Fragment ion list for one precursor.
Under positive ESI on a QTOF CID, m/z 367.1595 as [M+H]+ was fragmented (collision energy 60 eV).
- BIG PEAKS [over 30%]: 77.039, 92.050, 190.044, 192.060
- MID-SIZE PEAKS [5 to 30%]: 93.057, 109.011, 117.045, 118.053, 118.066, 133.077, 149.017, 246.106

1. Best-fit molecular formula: C20H22N4OS
2. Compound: 3-methyl-2-[(5-methyl-4-phenyl-4H-1,2,4-triazol-3-yl)sulfanyl]-N-phenylbutanamide
3. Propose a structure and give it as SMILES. Cc1nnc(SC(C(=O)Nc2ccccc2)C(C)C)n1-c1ccccc1
